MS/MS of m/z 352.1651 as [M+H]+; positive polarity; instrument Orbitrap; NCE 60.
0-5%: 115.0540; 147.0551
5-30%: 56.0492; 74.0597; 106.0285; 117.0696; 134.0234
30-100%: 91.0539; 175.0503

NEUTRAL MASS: 351.1583
CANDIDATE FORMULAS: C12H25N5O5S (+0.5 ppm), C20H21N3O3 (-1.3 ppm), C13H18FN9O2 (+3.1 ppm); 27 CHNOPSFCl formulas within 5 ppm
FORMULA: C20H21N3O3
PRECURSOR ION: C20H22N3O3+
SMILES: Cc1nc2cc(NC(=O)N3CCOC(Cc4ccccc4)C3)ccc2o1
